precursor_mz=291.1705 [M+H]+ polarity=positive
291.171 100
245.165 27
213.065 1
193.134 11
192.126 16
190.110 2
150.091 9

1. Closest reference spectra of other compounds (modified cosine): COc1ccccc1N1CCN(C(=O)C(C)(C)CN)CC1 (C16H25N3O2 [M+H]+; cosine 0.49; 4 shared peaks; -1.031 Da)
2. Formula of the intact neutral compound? C16H22N2O3
3. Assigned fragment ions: 245.165 C15H21N2O+, 193.134 C11H17N2O+, 192.126 C11H16N2O+, 150.091 C9H12NO+
4. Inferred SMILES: COc1ccccc1N1CCN(C(C(=O)O)C2CC2)CC1
5. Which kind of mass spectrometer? Orbitrap ID-X
6. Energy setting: 20% (normalized)
